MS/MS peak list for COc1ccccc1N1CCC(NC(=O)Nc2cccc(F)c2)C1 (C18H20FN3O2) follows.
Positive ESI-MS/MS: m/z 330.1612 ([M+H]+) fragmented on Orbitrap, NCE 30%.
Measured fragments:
136.0758 4 C8H10NO+
176.1072 74 C11H14NO+
193.1337 100 C11H17N2O+
207.0931 5 C11H12FN2O+
219.1132 15 C12H15N2O2+
330.1617 3 C18H21FN3O2+
